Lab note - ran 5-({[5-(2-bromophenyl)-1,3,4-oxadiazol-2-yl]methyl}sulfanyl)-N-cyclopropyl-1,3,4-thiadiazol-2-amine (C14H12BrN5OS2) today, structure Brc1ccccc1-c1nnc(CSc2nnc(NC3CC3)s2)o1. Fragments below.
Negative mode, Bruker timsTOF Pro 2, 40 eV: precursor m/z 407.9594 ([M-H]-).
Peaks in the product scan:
+++ (> 30 %):
143.982 [C4H4N2S2-]
++ (5–30 %):
89.948,169.983 [C5H4N3S2-],170.992
+ (≤ 5 %):
142.973 [C4H3N2S2-],170.995
CCS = 179.8
